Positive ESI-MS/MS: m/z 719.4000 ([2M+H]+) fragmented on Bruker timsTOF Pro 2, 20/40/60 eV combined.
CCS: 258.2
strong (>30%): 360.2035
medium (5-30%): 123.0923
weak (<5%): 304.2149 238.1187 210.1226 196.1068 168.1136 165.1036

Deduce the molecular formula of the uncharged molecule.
C18H25N5O3
What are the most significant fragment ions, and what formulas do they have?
360.2035 C18H26N5O3+; 238.1187 C11H16N3O3+; 123.0923 C7H11N2+
Identify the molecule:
1-{3-[(3-cyclopropyl-1,2,4-oxadiazol-5-yl)methoxy]azetidin-1-yl}-3-(3,5-dimethyl-1H-pyrazol-4-yl)butan-1-one
Annotated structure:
Cc1n[nH]c(C)c1C(C)CC(=O)N1CC(OCc2nc(C3CC3)no2)C1
